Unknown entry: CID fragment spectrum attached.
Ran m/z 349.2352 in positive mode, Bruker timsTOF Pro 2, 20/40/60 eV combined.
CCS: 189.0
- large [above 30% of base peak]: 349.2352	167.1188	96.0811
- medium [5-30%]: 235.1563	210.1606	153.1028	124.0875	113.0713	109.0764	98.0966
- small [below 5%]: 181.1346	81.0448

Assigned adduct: [M+H]+. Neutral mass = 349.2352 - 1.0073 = 348.2279 Da.
24 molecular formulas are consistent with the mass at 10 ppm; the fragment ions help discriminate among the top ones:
C17H28N6O2 +1.6 ppm, 100%
C14H29FN6O3 -1.7 ppm, 100%
C15H33N4O3P -3.2 ppm, 100%
C14H32N6O2S -8.1 ppm, 97%
Fragment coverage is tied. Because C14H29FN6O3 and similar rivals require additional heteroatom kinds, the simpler C17H28N6O2 is chosen (+1.6 ppm; RDBE 7).
Explaining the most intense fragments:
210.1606 C11H20N3O+, loss of C6H9N3O
167.1188 C9H15N2O+, loss of C8H14N4O
124.0875 C6H10N3+, loss of C11H19N3O2
113.0713 C5H9N2O+, loss of C12H20N4O
96.0811 C6H10N+, loss of C11H19N5O2
Matched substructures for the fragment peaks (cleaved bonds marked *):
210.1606 *CN1CCC(N2CCN(CC)C2=O)CC1
113.0713 *N1CCN(CC)C1=O
96.0811 *CN1CCC(*)CC1
ID: C1CN(CC(=O)Nc2cc(C)nn2C)CCC1N1CCN(CC)C1=O  FORMULA: C17H28N6O2
